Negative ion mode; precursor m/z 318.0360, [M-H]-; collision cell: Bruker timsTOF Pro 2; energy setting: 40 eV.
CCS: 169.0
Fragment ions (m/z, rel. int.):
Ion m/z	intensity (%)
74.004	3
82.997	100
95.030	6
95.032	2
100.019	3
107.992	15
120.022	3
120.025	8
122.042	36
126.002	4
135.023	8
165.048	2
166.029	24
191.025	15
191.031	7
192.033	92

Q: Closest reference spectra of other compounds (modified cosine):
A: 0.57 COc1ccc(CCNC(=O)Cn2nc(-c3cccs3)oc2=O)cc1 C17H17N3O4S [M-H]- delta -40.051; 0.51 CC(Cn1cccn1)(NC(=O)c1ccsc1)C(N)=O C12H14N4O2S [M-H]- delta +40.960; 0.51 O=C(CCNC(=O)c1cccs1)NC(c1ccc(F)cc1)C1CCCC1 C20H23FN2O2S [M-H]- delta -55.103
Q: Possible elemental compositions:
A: C22H6FNO (-0.2 ppm), C14H10FN3O3S (+1.8 ppm), C8H12F3N3O5S (-5.3 ppm); 74 CHNOPSFCl formulas within 10 ppm
Q: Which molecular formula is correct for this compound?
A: C14H10FN3O3S
Q: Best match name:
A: 2-(4-fluorophenyl)-2-[2-oxo-5-(thiophen-2-yl)-2,3-dihydro-1,3,4-oxadiazol-3-yl]acetamide
Q: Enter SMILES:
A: NC(=O)C(c1ccc(F)cc1)n1nc(-c2cccs2)oc1=O
